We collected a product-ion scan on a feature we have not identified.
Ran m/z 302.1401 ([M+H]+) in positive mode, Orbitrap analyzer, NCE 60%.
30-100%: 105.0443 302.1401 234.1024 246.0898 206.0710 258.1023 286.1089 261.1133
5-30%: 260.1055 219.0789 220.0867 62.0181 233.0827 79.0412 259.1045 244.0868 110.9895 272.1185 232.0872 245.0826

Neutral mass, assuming [M+H]+: 302.1401 - 1.0073 = 301.1328 Da.
Note: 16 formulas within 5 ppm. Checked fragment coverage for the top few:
C18H15N5 +0.3 ppm, 92%
C10H16F5N5 +0.8 ppm, 75%
C10H19N7O2S +2.4 ppm, 92%
C8H24N5O3PS -3.1 ppm, 73%
C15H16FN5O -3.5 ppm, 54%
Parsimony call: C18H15N5 (+0.3 ppm, RDBE 14) beats C10H19N7O2S, which covers the fragments equally but needs more heteroatom kinds.
Assign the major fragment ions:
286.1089 C17H12N5+, loss of CH4
206.0710 C13H8N3+, loss of C5H8N2
79.0412 C5H5N+, loss of C13H11N4
Candidate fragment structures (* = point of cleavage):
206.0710 *c1nc(-c2cccnc2)nc2ccccc12
79.0412 *c1cccnc1
The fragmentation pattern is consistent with Cc1cc(C)n(-c2nc(-c3cccnc3)nc3ccccc23)n1, formula C18H15N5.
